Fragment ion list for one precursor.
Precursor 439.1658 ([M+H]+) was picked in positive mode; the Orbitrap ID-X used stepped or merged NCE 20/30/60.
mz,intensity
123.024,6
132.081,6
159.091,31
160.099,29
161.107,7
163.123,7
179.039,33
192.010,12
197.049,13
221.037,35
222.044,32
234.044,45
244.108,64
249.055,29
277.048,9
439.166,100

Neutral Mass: 438.1586
Precursor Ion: C20H23N8O2S+
Fragments: 249.055 C9H9N6OS+; 234.044 C9H8N5OS+; 163.123 C10H15N2+; 161.107 C10H13N2+; 160.099 C10H12N2+; 159.091 C10H11N2+; 132.081 C9H10N+
Formula: C20H22N8O2S
Groups: amide; aniline nitrogen; benzene ring; piperazine; thiazole; pyrimidine
Smiles: CN(C)c1nc2ncn3c(=O)n(CC(=O)N4CCN(c5ccccc5)CC4)nc3c2s1
